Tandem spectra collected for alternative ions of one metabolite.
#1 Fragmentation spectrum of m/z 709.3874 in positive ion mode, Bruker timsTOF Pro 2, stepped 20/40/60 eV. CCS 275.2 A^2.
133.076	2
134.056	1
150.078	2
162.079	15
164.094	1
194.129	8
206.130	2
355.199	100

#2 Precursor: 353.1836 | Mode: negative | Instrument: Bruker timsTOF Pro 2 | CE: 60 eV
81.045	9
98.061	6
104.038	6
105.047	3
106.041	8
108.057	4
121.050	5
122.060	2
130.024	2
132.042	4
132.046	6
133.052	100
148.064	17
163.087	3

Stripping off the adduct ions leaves 354.1901 from 709.3874 as [2M+H]+; 354.1909 from 353.1836 as [M-H]-.
FORMULA: C17H22N8O
FRAGMENTS: from the [M-H]- precursor, 148.064 C6H6N5-, 133.052 C6H5N4-, 106.041 C5H4N3-, 104.038 C6H4N2-, 81.045 C4H5N2-
SMILES: Cc1nnc2ccc(NCC3CCC(=O)N(C)C3c3cnn(C)c3)nn12
